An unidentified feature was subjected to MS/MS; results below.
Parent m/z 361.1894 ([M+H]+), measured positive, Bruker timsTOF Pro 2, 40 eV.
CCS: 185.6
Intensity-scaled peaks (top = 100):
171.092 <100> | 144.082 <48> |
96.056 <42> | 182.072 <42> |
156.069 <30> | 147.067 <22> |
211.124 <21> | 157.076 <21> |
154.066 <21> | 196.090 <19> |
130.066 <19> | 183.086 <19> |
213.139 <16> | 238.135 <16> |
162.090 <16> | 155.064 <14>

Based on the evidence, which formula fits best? C19H20N8
SMILES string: CC1(C)Cc2c(cnn2-c2ccccc2)CN(c2nccn3nnnc23)C1
Identify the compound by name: 7,7-dimethyl-1-phenyl-5-{[1,2,3,4]tetrazolo[1,5-a]pyrazin-8-yl}-1H,4H,5H,6H,7H,8H-pyrazolo[4,3-c]azepine
